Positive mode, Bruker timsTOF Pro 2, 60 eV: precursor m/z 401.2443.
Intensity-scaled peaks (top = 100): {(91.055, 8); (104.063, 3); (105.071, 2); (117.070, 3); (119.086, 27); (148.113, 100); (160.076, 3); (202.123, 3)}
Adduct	[M+H]+
Formula	C23H32N2O4
Smiles	Cc1cc(C)c(N2CC(C(=O)N3CCOCC4(CCOCC4)C3)CC2=O)c(C)c1
Name	4-{3,8-dioxa-11-azaspiro[5.6]dodecane-11-carbonyl}-1-(2,4,6-trimethylphenyl)pyrrolidin-2-one
